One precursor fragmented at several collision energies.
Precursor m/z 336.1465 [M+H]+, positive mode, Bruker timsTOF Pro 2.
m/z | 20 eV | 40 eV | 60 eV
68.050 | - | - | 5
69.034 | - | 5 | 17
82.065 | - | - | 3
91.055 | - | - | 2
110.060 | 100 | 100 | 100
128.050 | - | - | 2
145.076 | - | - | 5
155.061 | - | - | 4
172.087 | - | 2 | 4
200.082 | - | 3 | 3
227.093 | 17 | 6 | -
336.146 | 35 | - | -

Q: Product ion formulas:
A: 227.093 C12H11N4O+, 110.060 C6H8NO+
Q: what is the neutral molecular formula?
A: C18H17N5O2
Q: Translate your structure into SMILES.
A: Cc1ccccc1-n1ncc2c(=O)n(Cc3nc(C)c(C)o3)cnc21
